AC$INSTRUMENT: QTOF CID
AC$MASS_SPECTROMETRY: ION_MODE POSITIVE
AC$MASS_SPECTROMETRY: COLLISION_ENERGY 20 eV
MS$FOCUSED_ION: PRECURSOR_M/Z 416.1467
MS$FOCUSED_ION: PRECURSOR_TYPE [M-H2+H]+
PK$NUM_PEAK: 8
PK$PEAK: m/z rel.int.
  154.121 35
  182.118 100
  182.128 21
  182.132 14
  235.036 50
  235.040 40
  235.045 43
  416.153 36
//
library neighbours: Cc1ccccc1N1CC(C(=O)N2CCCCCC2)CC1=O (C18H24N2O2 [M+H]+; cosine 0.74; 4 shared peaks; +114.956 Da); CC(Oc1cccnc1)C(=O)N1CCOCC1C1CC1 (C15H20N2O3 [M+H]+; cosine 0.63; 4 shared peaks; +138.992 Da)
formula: C21H27N3O2S2
fragments: 235.036 C11H11N2S2+; 182.118 C10H16NO2+; 154.121 C9H16NO+
smiles: CCCC(=O)N1CCCC(C(=O)N2CCc3sc(-c4csc(C)n4)cc3C2)C1
